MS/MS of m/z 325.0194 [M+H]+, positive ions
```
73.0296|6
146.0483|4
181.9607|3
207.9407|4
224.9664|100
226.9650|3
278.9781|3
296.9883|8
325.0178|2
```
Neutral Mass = 324.0110
Formula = C13H13BrN2O3
Groups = ester, benzene ring, pyrimidine, aryl bromide
Smiles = CCOC(=O)CCn1cnc2cc(Br)ccc2c1=O
Instrument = Bruker timsTOF Pro 2
Collision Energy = 40 eV
Ccs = 166.3
